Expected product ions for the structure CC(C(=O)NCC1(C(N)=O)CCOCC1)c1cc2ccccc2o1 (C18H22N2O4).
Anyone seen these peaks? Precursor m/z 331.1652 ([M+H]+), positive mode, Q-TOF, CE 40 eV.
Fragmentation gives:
<mass_to_charge>84.081 94.066 96.081 97.065 114.091 115.053 117.070 145.066 147.081 173.059</mass_to_charge>
<y>5 4 8 21 6 5 9 100 7 5</y>
Ion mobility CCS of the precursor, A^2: 177.2
